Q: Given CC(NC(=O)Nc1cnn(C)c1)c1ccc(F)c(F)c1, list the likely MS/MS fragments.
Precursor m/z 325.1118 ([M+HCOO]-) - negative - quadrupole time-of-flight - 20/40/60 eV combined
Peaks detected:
81.0339 4
93.0145 7
96.0590 4
113.0213 22
113.0261 3
167.0157 2
167.0182 2
167.0207 5
182.0420 100
279.1050 46
